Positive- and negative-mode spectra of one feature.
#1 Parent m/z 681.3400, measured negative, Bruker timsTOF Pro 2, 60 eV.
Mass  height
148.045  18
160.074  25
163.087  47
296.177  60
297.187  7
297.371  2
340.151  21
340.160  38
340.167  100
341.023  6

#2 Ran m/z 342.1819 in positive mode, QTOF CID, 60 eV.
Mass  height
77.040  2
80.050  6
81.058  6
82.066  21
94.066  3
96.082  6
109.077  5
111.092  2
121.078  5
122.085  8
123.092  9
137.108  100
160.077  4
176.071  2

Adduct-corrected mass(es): 341.1736 from 681.3400 as [2M-H]-, 341.1746 from 342.1819 as [M+H]+.
Formula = C19H23N3O3
Fragments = from the [M+H]+ precursor, 137.108 C8H13N2+; 123.092 C7H11N2+; 122.085 C7H10N2+; 82.066 C5H8N+; 80.050 C5H6N+
Smiles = Cc1nn(C)c(C)c1C(C)C(=O)N1CCc2cccc(C(=O)O)c2C1
Name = 2-[2-(1,3,5-trimethyl-1H-pyrazol-4-yl)propanoyl]-1,2,3,4-tetrahydroisoquinoline-8-carboxylic acid
